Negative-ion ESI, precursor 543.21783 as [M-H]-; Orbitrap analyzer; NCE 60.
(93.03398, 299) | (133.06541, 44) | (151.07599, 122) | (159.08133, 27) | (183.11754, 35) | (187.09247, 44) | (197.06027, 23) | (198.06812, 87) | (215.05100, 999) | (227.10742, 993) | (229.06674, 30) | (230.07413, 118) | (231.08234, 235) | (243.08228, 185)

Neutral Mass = 544.2261
Candidate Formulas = C25H43ClF2O4S2 (-1.5 ppm), C33H33FO6 (-1.9 ppm), C34H31F3O3 (+4.7 ppm), C19H39F3N2O10S (-4.9 ppm); 221 CHNOPSFCl formulas within 5 ppm
Formula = C33H33FO6
Precursor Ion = C33H32FO6-
Class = Benzene and substituted derivatives / Diphenylethers
Name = Etalocib
Smiles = c1(Oc2cccc(OCCCOc3cc(O)c(-c4ccc(F)cc4)cc3CC)c2CCC)ccccc1C(=O)O
